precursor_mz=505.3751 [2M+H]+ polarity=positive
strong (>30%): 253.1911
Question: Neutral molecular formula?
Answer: C14H24N2O2
Question: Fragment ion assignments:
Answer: 253.1911 C14H25N2O2+
Question: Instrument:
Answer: Bruker timsTOF Pro 2
Question: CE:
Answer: 20 eV
Question: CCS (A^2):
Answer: 245.0
